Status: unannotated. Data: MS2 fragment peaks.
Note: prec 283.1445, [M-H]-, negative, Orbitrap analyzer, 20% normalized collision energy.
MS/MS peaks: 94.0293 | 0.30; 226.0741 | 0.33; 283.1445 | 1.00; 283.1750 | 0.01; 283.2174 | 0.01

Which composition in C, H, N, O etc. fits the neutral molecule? C17H20N2O2. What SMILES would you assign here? CC(C)(C)C(NC(=O)c1cccc(=O)[nH]1)c1ccccc1.
